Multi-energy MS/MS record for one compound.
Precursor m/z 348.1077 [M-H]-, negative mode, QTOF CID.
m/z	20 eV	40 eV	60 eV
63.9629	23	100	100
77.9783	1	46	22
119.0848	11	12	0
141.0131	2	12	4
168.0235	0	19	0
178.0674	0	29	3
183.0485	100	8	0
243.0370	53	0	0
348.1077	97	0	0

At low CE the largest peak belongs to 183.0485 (C9H11O2S-); by high CE, 63.9629 (O2S-) is largest.
What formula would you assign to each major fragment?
243.0370 C10H10FNO3S-, 183.0485 C9H11O2S-, 178.0674 C10H9FNO-, 77.9783 CH2O2S-, 63.9629 O2S-
What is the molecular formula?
C18H20FNO3S
Candidate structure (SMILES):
Cc1cccc(CS(=O)(=O)CC(=O)NCc2ccc(C)c(F)c2)c1
